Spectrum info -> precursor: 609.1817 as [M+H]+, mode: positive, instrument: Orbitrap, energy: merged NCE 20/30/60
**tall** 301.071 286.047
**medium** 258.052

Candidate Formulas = C28H32O15 (+0.5 ppm), C38H25FN2O5 (-0.5 ppm), C26H33F4N2O6PS (+1.8 ppm), C23H37F4N2O6PS2 (-3.7 ppm), C33H29Cl2F3N4 (+3.8 ppm); 468 CHNOPSFCl formulas within 5 ppm
Formula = C28H32O15
Class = Flavonoid glycosides
Np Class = Shikimates and Phenylpropanoids; Flavonoids; Flavones
Smiles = O1C(C)C(O)C(O)C(O)C1OC1C(Oc2cc(O)c3c(=O)cc(-c4ccc(O)c(OC)c4)oc3c2)OC(CO)C(O)C1O
Name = 7-O-[alpha-L-rhamnosyl-(1->2)-beta-D-glucosyl]chrysoeriol
Main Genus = Morinda
